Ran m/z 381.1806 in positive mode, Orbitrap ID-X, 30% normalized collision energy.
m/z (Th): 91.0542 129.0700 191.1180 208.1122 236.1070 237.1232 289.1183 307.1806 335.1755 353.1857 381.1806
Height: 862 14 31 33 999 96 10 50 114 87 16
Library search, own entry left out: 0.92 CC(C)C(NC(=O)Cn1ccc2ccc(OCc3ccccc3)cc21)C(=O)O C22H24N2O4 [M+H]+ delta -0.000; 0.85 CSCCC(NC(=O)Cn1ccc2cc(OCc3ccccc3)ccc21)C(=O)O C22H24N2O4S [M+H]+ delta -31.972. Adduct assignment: [M+H]+. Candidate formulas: C22H24N2O4 (-0.7 ppm), C23H25FN2S (+2.8 ppm), C16H30Cl2N4O2 (-3.3 ppm); 44 CHNOPSFCl formulas within 5 ppm. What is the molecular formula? C22H24N2O4. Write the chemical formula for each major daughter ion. 353.1857 C21H25N2O3+; 335.1755 C21H23N2O2+; 307.1806 C20H23N2O+; 236.1070 C16H14NO+; 208.1122 C15H14N+; 91.0542 C7H7+. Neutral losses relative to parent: CO (carbon monoxide) to 353.1857, CH2O2 (formic acid (or H2O + CO)) to 335.1755. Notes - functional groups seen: carboxylic acid; amide; benzene ring; indole. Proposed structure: CC(C)C(NC(=O)Cn1ccc2cc(OCc3ccccc3)ccc21)C(=O)O.
